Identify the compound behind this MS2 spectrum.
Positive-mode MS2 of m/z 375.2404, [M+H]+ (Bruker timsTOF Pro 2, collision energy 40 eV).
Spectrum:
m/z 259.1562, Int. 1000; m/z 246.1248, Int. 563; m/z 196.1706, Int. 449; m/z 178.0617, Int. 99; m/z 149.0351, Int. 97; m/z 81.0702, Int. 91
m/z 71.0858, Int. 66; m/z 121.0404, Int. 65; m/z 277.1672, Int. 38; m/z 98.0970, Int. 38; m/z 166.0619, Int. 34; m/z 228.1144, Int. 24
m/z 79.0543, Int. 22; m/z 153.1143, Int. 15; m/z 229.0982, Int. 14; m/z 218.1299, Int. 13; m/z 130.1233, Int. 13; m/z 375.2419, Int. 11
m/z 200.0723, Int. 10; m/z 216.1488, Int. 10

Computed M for [M+H]+: 375.2404 - 1.0073 = 374.2331
My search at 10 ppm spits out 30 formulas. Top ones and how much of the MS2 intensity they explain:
C17H31FN4O4 +0.5 ppm, 96%
C13H30N10OS +1.7 ppm, 98%
C20H30N4O3 +3.6 ppm, 100%
Consensus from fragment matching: C20H30N4O3 (+3.6 ppm error, RDBE 8).
Observed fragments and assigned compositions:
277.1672 C14H21N4O2+, loss of C6H10O
259.1562 C14H19N4O+, loss of C6H12O2
246.1248 C13H16N3O2+, loss of C7H15NO
196.1706 C12H22NO+, loss of C8H9N3O2
178.0617 C8H8N3O2+, loss of C12H23NO
149.0351 C7H5N2O2+, loss of C13H26N2O
121.0404 C6H5N2O+, loss of C14H26N2O2
81.0702 C6H9+, loss of C14H22N4O3
71.0858 C5H11+, loss of C15H20N4O3
Putative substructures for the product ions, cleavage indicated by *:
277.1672 *N1CCCCC1CN(C)C(=O)c1cccc(C(N)=O)n1
246.1248 *CCCC(*)CN(C)C(=O)c1cccc(C(N)=O)n1
196.1706 *CC1CCCCN1C(=O)C(C)C(C)C
178.0617 *N(C)C(=O)c1cccc(C(N)=O)n1
Structure: C(C1CCCCN1C(=O)C(C)C(C)C)N(C)C(=O)c1cccc(C(N)=O)n1 (C20H30N4O3).
